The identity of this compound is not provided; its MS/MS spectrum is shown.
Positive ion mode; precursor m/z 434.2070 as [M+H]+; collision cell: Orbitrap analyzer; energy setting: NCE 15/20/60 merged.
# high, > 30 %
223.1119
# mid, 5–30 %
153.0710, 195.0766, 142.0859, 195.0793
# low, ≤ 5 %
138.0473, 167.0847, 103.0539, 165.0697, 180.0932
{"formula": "C25H27N3O4", "smiles": "CC1Cc2cc(-c3ccc(CNC(=O)C4CCC5(CC4)NC(=O)NC5=O)cc3)ccc2O1"}
